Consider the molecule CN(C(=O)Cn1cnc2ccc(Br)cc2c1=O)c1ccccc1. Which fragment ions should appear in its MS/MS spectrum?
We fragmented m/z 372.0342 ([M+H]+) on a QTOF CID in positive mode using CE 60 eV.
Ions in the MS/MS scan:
s, >30% | 120.0813 [C8H10N+] 91.0544 [C7H7+]
m, 5-30% | 77.0389 [C6H5+] 79.0545 [C6H7+] 118.0657 [C8H8N+] 224.9665 [C8H6BrN2O+] 146.0490 [C8H6N2O+] 105.0573 [C7H7N+] 104.0500 [C7H6N+] 103.0552 207.9391 [C8H3BrNO+] 148.0755 [C9H10NO+]
w, <5% | 206.9558 [C8H4BrN2+]
Ion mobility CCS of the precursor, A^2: 179.6
